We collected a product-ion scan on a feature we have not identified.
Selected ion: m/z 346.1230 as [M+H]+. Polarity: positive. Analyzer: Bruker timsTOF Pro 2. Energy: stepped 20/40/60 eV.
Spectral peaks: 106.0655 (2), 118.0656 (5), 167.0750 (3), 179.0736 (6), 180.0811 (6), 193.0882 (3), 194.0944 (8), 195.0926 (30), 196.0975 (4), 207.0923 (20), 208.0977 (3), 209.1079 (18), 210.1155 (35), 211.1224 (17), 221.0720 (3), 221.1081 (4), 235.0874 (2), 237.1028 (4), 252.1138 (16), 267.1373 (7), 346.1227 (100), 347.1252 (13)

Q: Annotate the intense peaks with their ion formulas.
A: 267.1373 C16H17N3O+; 252.1138 C15H14N3O+; 237.1028 C15H13N2O+; 209.1079 C14H13N2+; 207.0923 C14H11N2+; 195.0926 C13H11N2+; 180.0811 C13H10N+; 118.0656 C8H8N+
Q: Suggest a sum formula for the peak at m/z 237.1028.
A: C15H13N2O+
Q: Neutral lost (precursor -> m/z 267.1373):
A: CH3O2S
Q: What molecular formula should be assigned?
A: C17H19N3O3S
Q: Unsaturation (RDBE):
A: 10
Q: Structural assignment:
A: CS(=O)(=O)NCC(=O)Nc1ccc(N2CCc3ccccc32)cc1
Q: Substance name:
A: N-[4-(2,3-dihydro-1H-indol-1-yl)phenyl]-2-methanesulfonamidoacetamide
